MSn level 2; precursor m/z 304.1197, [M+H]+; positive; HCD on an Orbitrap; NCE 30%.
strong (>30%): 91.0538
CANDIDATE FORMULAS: C14H22FNOS2 (-0.9 ppm), C17H13N5O (+1.4 ppm), C10H19F2NO7 (-1.8 ppm); 19 CHNOPSFCl formulas within 5 ppm
FORMULA: C17H13N5O
FRAGMENTS: 91.0538 C7H7+
DIAGNOSTIC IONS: 91.0538 = benzyl/tropylium
SMILES: O=c1c2nnn(Cc3ccccc3)c2ncn1-c1ccccc1
